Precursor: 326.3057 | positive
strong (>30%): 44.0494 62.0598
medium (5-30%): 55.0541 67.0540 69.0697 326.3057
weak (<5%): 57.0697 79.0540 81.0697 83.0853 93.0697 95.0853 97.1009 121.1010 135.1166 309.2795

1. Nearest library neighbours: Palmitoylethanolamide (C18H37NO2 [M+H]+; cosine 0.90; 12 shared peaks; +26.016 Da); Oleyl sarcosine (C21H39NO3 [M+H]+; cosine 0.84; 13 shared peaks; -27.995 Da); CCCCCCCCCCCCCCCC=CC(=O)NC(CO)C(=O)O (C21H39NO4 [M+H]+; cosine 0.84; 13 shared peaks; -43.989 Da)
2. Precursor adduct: [M+H]+
3. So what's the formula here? C20H39NO2
4. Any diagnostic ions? 57.0697 = butyl cation
5. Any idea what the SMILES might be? CCCCCCCCC=CCCCCCCCC(=O)NCCO
6. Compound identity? n-oleoylethanolamine
7. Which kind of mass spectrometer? Orbitrap ID-X
8. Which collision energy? merged NCE 20/30/60
